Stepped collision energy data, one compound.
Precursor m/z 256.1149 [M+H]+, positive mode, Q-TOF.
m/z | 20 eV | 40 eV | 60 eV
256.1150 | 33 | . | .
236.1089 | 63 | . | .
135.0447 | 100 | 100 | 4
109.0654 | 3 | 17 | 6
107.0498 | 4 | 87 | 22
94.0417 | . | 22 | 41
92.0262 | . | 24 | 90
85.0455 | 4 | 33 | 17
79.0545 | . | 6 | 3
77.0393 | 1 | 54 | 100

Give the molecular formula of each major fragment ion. 236.1089 C13H15FNO2+, 135.0447 C8H7O2+, 94.0417 C6H6O+, 92.0262 C6H4O+, 85.0455 C5H6F+
Give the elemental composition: C13H15F2NO2
Which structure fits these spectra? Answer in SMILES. COc1cccc(C(=O)NCC2CC(F)(F)C2)c1
